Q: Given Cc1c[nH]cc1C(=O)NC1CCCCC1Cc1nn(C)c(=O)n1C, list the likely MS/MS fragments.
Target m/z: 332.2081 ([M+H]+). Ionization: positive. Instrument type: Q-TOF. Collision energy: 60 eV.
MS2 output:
108.0452 100 C6H6NO+
126.0671 20 C5H8N3O+
80.0501 13 C5H6N+
208.1460 4 C11H18N3O+
81.0703 2 C6H9+
Ion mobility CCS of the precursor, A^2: 182.0
